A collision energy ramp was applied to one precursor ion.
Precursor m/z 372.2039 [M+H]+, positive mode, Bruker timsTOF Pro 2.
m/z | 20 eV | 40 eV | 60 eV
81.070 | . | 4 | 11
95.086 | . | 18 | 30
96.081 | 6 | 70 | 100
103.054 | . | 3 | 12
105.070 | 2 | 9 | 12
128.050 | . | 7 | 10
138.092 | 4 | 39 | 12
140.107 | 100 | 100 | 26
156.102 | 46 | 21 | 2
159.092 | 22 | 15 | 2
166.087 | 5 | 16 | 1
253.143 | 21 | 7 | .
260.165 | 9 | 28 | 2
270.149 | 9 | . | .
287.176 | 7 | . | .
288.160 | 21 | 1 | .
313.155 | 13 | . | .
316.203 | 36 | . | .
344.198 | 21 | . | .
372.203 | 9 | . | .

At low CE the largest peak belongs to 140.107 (C8H14NO+); by high CE, 96.081 (C6H10N+) is largest.
1. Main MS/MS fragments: 288.160 C17H22NO3+, 260.165 C16H22NO2+, 166.087 C9H12NO2+, 156.102 C8H14NO2+, 140.107 C8H14NO+, 138.092 C8H12NO+, 128.050 C9H6N+, 105.070 C8H9+
2. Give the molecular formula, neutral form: C19H25N5O3
3. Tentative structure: n1nnn(C(Cc2ccccc2)C(=O)N2CCCC(CCC(=O)O)C2)c1C
